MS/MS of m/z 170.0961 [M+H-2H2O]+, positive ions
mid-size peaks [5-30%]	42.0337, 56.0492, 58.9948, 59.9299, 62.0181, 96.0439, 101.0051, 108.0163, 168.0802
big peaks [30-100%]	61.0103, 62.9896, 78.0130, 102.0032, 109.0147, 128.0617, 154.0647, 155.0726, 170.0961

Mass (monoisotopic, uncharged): 205.1103
Formula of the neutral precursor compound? C12H15NO2
Rings/DBs: 6
Enter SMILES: Cc1ccc(N2CCCC2)c(C(=O)O)c1
Instrument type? Orbitrap ID-X
Energy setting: NCE 45
